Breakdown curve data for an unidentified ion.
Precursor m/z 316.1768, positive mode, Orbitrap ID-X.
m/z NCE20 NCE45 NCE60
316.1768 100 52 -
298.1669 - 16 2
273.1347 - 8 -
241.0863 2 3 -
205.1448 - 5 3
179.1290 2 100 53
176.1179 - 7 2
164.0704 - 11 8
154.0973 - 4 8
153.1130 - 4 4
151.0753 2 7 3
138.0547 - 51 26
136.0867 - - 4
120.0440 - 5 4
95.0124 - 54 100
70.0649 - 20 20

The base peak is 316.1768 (C16H22N5O2+) when the collision energy is low and 95.0124 (C5H3O2+) when it is high.
Q: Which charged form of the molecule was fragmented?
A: [M+H]+
Q: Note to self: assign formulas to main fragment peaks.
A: 298.1669 C16H20N5O+; 179.1290 C9H15N4+; 164.0704 C9H10NO2+; 138.0547 C7H8NO2+; 95.0124 C5H3O2+; 70.0649 C4H8N+
Q: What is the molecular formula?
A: C16H21N5O2
Q: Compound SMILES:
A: Cc1cc(N(C)C)nc(N2CCN(C(=O)c3ccco3)CC2)n1
Q: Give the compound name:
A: 2-[4-(furan-2-carbonyl)piperazin-1-yl]-N,N,6-trimethylpyrimidin-4-amine
